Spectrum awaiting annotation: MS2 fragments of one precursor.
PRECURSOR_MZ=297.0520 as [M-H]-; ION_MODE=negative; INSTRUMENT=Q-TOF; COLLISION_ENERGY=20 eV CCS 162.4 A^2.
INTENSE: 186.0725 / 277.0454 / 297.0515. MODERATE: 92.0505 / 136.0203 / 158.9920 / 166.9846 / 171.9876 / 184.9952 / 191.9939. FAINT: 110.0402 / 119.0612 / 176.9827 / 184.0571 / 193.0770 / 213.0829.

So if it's [M-H]-, the molecule itself is 297.0520 + 1.0073 = 298.0593 Da.
Mass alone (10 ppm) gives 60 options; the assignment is C13H12F2N2O2S, error +1.7 ppm, RDBE 8.
Interpretation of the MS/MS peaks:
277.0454 C13H10FN2O2S-, loss of hydrogen fluoride (FH)
191.9939 C6H4F2NO2S-, loss of C7H7N
184.9952 C7H4FNO2S-, loss of C6H7FN
171.9876 C6H3FNO2S-, loss of C7H8FN
166.9846 C7H2FNOS-, loss of C6H9FNO
158.9920 C6H4FO2S-, loss of C7H7FN2
119.0612 C7H7N2-, loss of C6H4F2O2S
92.0505 C6H6N-, loss of C7H5F2NO2S
Q: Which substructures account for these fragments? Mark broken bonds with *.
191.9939 *NS(=O)(=O)c1cccc(F)c1F
119.0612 *NCCc1cccnc1
92.0505 *Cc1cccnc1
Output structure O=S(=O)(NCCc1cccnc1)c1cccc(F)c1F, formula C13H12F2N2O2S.
